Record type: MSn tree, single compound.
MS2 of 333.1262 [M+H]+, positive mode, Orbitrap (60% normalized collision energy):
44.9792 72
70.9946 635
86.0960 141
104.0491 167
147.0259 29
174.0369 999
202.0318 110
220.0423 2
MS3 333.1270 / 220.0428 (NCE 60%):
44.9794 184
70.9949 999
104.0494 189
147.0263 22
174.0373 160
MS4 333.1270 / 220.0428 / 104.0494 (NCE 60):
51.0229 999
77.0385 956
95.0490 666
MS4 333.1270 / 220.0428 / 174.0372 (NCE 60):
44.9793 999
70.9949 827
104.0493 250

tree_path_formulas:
C17H21N2O3S+, minus C6H11NO gives C11H10NO2S+, minus C4H4O2S gives C7H6N+
C17H21N2O3S+, minus C6H11NO gives C11H10NO2S+, minus CH2O2 gives C10H8NS+
{"formula": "C17H20N2O3S", "smiles": "C(C(=O)NC(CC(C)C)C(=O)O)c1csc(-c2ccccc2)n1"}
